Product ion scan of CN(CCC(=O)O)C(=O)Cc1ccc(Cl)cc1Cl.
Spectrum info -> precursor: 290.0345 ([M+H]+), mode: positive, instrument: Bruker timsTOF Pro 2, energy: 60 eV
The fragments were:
89.039   8 <C7H5+>
99.000   7
123.000   26 <C7H4Cl+>
124.007   12 <C7H5Cl+>
132.961   4
158.977   100 <C7H5Cl2+>
CCS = 160.9
